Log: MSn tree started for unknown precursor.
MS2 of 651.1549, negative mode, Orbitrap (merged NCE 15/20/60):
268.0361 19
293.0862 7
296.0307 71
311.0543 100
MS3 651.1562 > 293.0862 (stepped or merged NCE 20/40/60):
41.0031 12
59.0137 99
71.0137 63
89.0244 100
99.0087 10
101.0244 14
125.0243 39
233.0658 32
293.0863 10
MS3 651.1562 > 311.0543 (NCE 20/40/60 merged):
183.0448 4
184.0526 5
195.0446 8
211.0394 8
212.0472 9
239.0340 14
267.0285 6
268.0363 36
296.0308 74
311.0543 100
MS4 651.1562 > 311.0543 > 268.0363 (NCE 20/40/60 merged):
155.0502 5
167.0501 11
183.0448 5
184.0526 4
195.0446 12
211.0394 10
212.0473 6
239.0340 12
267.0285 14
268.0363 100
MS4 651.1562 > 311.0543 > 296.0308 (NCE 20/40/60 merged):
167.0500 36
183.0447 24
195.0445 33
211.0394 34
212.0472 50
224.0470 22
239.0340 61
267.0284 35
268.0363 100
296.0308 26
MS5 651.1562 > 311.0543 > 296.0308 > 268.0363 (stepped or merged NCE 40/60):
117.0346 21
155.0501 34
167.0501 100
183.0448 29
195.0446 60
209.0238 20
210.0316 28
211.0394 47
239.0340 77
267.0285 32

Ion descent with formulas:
C29H31O17- -(C18H14O8)-> C11H17O9-
C29H31O17- -(C12H20O11)-> C17H11O6- -(C2H3O)-> C15H8O5-
C29H31O17- -(C12H20O11)-> C17H11O6- -(CH3)-> C16H8O6- -(CO)-> C15H8O5-
1. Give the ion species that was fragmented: [M+HCOO]-
2. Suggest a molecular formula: C28H30O15
3. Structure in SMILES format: COc1cc2c(=O)c(-c3ccc4c(c3)OCO4)coc2cc1OC1OC(COC2OCC(O)(CO)C2O)C(O)C(O)C1O
